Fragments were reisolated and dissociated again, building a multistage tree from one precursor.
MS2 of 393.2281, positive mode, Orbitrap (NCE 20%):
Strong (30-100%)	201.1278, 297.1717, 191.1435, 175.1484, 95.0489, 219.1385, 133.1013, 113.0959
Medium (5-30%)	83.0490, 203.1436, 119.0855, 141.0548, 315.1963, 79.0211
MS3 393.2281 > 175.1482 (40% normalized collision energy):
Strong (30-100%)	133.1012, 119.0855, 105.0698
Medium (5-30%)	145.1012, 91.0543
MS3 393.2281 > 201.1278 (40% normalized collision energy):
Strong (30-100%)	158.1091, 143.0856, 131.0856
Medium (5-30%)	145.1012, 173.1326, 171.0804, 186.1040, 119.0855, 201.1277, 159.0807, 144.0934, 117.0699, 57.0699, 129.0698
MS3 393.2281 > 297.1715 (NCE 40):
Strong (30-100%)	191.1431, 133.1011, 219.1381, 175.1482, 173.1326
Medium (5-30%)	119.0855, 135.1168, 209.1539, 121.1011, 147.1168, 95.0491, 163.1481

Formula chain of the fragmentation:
C22H33O6+ -(C8H16O5)-> C14H17O+
C22H33O6+ -(C6H8O)-> C16H25O5+
adduct	[M+H-H2O]+
formula	C22H34O7
np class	Terpenoids; Diterpenoids
smiles	C=CC1(C)CC(=O)C2(O)C(C)(O1)C(OC(C)=O)C(O)C1C(C)(C)CCC(O)C12C
name	forskolin
reported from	Plectranthus barbatus
